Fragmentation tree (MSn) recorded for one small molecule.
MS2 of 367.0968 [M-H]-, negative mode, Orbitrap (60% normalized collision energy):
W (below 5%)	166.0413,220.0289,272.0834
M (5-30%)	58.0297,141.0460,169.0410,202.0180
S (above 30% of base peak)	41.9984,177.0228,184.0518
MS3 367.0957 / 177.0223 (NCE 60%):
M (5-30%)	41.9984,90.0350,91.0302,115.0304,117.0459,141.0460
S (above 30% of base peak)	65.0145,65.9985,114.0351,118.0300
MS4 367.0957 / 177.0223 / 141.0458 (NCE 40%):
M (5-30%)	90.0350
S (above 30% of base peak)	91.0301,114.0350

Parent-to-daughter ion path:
C19H16ClN4O2-, minus C10H10N2O2 gives C9H6ClN2-, minus ClH gives C9H5N2-
FORMULA: C19H17ClN4O2
SMILES: c1cccc(-c2[nH]ncc2C(=O)NC(CC(N)=O)c2ccccc2)c1Cl
